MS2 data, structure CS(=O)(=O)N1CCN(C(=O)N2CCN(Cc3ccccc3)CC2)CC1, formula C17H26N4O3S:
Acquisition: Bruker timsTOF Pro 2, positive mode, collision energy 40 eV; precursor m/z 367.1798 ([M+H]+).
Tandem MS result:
**TALL (over 30%)** 91.0548 [C7H7+]
**MEDIUM (5 to 30%)** 112.0637 [C5H8N2O+] 113.0715 [C5H9N2O+] 191.0493 203.1187 [C12H15N2O+]
**SHORT (up to 5%)** 83.0615 [C4H7N2+] 127.0510 149.0385 234.0921
CCS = 180.0
